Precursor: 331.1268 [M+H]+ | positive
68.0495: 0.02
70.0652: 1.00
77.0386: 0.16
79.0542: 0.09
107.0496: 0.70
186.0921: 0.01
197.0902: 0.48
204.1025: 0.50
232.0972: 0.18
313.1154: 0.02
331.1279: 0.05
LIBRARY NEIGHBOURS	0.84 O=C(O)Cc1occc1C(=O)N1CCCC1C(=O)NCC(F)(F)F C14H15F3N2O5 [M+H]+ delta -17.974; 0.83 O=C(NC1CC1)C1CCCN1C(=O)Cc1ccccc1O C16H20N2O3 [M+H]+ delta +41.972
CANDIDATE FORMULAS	C15H17F3N2O3 (+1.2 ppm), C8H14F4N8O2 (+5.9 ppm), C23H19Cl (+6.0 ppm), C13H17ClF2N6 (+7.3 ppm), C11H13F3N8O (+9.3 ppm); 65 CHNOPSFCl formulas within 10 ppm
FORMULA	C15H17F3N2O3
GROUPS	amide, phenol, benzene ring, pyrrolidine, trifluoromethyl
SMILES	O=C(NCC(F)(F)F)C1CCCN1C(=O)Cc1ccccc1O
NAME	1-[2-(2-hydroxyphenyl)acetyl]-N-(2,2,2-trifluoroethyl)pyrrolidine-2-carboxamide
INSTRUMENT	Bruker timsTOF Pro 2
COLLISION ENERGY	stepped 20/40/60 eV
CCS	170.5
